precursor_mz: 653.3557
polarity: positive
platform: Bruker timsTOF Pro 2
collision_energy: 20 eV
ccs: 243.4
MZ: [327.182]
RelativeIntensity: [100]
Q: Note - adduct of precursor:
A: [2M+H]+
Q: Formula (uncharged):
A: C18H22N4O2
